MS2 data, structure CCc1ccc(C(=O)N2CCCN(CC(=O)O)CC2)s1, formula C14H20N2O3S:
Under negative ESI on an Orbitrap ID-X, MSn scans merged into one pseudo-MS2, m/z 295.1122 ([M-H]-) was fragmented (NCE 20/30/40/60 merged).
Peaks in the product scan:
- small [≤ 5 %]: 230.9854; 96.0037 [C5H4S-]; 82.9956 [C4H3S-]; 68.9804; 49.0083
- medium [5–30 %]: 109.0115 [C6H5S-]; 94.9958 [C5H3S-]; 70.9956; 56.9802
- large [> 30 %]: 295.1115 [C14H19N2O3S-]; 251.1216 [C13H19N2OS-]; 111.0271 [C6H7S-]
